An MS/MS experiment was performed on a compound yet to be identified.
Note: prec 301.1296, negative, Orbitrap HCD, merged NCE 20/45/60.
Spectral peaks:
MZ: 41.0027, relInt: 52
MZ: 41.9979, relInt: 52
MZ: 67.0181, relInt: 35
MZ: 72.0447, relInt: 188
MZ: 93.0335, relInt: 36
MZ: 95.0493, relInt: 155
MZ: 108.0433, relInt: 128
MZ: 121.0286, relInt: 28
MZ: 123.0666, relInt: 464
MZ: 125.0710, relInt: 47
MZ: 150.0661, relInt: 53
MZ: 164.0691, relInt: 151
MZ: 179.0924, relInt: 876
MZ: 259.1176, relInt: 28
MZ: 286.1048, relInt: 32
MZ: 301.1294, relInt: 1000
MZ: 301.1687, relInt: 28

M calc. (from [M-H]-): 301.1296 + 1.0073 = 302.1369 Da
Note: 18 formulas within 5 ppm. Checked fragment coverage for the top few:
C9H19N8O2P +0.1 ppm, 99%
C10H19ClN8O -0.5 ppm, 97%
C15H18N4O3 -3.4 ppm, 100%
C13H17F3N4O +4.7 ppm, 96%
Of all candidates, C15H18N4O3 explains the product ions best (-3.4 ppm, RDBE 9).
Explained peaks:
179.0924 C8H11N4O-, loss of C7H6O2
164.0691 C7H8N4O-, loss of C8H9O2
150.0661 C7H8N3O-, loss of C8H9NO2
123.0666 C5H7N4-, loss of C10H10O3
108.0433 C4H4N4-, loss of C11H13O3
95.0493 C6H7O-, loss of C9H10N4O2
72.0447 C3H6NO-, loss of C12H11N3O2
41.9979 CNO-, loss of C14H17N3O2; cyanate
41.0027 C2HO-, loss of C13H16N4O2
Structural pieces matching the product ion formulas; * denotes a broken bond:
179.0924 *Nc1nn(C)c2c1CC(C)C(=O)N2
95.0493 *c1cc(C)oc1C
72.0447 *NC(=O)C(*)C
It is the C15H18N4O3 compound drawn as C(=O)(Nc1nn(C)c2c1CC(C)C(=O)N2)c1cc(C)oc1C.
